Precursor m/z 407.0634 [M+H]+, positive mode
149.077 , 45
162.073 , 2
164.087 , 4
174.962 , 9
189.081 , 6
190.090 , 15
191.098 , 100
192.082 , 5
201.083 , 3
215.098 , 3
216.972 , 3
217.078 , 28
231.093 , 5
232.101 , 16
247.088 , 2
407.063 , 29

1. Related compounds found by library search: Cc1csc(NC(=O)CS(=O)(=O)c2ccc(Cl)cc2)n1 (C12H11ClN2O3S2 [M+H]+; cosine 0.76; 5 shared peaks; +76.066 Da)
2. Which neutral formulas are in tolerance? C19H16ClFN2O3S (+1.7 ppm), C11H20ClFN4O5S2 (+3.3 ppm), C17H15F4O5P (-7.9 ppm); 269 CHNOPSFCl formulas within 10 ppm
3. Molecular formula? C19H16ClFN2O3S
4. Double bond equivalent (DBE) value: 12
5. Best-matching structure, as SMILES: Cc1ccc(F)cc1C1(c2noc(CS(=O)(=O)c3ccc(Cl)cc3)n2)CC1
6. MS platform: Bruker timsTOF Pro 2
7. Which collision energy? 20 eV
8. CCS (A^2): 193.4
